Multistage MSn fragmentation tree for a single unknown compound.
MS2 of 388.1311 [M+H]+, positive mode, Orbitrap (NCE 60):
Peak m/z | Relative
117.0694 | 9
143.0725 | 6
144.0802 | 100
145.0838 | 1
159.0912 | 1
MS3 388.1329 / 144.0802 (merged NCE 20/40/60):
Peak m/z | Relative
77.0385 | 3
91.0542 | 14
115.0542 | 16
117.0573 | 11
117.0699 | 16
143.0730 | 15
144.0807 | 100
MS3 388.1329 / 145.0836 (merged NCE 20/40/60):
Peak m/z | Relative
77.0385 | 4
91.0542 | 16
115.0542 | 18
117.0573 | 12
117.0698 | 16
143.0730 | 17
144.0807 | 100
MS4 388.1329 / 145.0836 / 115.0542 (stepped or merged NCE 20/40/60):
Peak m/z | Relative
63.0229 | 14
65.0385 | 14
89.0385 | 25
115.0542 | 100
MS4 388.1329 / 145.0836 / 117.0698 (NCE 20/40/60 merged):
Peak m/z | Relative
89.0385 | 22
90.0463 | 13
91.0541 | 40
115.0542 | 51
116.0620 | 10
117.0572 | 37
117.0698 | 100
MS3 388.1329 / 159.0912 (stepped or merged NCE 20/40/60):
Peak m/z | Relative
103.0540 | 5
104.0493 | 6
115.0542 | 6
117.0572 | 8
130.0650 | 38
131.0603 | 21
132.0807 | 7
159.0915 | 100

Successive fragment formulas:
C19H22N3O4S+, minus C9H12N2O4S gives C10H10N+
C19H22N3O4S+, minus C9H11NO4S gives C10H11N2+
1. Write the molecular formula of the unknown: C19H21N3O4S
2. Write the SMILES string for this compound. C(CNS(=O)(=O)c1ccc(OC)c(NC(C)=O)c1)c1c[nH]c2ccccc12
